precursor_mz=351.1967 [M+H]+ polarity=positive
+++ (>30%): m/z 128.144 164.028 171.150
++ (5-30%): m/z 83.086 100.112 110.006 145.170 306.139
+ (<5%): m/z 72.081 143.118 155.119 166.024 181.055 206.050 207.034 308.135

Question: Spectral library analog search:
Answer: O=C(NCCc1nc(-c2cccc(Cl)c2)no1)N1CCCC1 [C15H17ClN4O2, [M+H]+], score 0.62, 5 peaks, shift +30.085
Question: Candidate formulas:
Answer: C20H27FO4 (+0.2 ppm), C17H32Cl2N2O (+0.7 ppm), C16H26N6OS (+1.6 ppm), C15H31ClN4OS (-3.7 ppm), C20H28ClFN2 (-8.8 ppm); 40 CHNOPSFCl formulas within 10 ppm
Question: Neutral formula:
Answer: C16H26N6OS
Question: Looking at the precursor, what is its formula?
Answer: C16H27N6OS+
Question: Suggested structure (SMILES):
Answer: CC(C)CC(CN(C)C)NC(=O)NCc1nc(-c2cccs2)n[nH]1
Question: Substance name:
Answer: 3-[1-(dimethylamino)-4-methylpentan-2-yl]-1-{[3-(thiophen-2-yl)-1H-1,2,4-triazol-5-yl]methyl}urea
Question: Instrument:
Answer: Bruker timsTOF Pro 2
Question: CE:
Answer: 40 eV
Question: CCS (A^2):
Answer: 185.3
